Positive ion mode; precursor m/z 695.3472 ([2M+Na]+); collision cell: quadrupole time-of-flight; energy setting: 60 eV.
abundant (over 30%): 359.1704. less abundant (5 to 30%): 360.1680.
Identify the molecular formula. C16H24N4O4. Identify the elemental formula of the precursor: C32H48N8NaO8+.
